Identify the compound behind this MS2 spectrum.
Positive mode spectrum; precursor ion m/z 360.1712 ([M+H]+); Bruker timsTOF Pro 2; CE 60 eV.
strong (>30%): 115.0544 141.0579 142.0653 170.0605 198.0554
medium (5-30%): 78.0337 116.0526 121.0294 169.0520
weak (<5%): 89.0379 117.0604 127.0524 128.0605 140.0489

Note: [M+H]+ assumed; M = 360.1712 - 1.0073 = 359.1639 Da.
Taking C22H21N3O2 from the 66 candidates at 10 ppm (+1.5 ppm error, RDBE 14).
Top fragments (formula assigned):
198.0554 C12H8NO2+, loss of C10H14N2
170.0605 C11H8NO+, loss of C11H14N2O
142.0653 C10H8N+, loss of C12H14N2O2
141.0579 C10H7N+, loss of C12H15N2O2
115.0544 C9H7+, loss of C13H15N3O2
Putative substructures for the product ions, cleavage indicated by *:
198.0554 *C(=O)c1ccc(Oc2cccnc2)cc1
170.0605 *c1ccc(Oc2cccnc2)cc1
142.0653 *C1CN(*)CC1c1ccccc1
ID: NC1CN(C(=O)c2ccc(Oc3cccnc3)cc2)CC1c1ccccc1  FORMULA: C22H21N3O2
